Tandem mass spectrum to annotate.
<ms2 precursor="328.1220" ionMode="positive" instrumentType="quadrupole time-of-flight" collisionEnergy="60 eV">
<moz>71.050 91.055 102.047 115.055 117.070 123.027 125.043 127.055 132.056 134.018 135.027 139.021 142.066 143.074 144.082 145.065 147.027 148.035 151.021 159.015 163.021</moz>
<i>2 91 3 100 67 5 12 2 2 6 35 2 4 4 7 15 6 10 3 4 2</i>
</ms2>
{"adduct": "[M+H]+", "formula": "C15H21NO5S", "name": "N-(1-hydroxy-4-methoxybutan-2-yl)-5-methyl-1,1-dioxo-2,3-dihydro-1lambda6-benzothiophene-2-carboxamide", "smiles": "COCCC(CO)NC(=O)C1Cc2cc(C)ccc2S1(=O)=O"}
